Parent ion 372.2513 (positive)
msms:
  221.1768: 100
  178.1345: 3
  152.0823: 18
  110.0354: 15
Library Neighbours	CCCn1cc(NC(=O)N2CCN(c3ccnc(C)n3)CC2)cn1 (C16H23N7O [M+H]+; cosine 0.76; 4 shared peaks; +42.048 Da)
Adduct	[M+H]+
Candidate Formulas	C19H29N7O (+1.8 ppm), C21H35F2NS (-4.9 ppm), C18H36F3NOS (-7.9 ppm), C19H34FN3OS (+9.1 ppm); 26 CHNOPSFCl formulas within 10 ppm
Formula	C19H29N7O
Smiles	Cc1cc(N2CCN(C(=O)c3cnn(C(C)C)c3N)CC2)nc(C(C)C)n1
Name	4-{4-[6-methyl-2-(propan-2-yl)pyrimidin-4-yl]piperazine-1-carbonyl}-1-(propan-2-yl)-1H-pyrazol-5-amine
Instrument	Bruker timsTOF Pro 2
Collision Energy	40 eV
Ccs	197.2
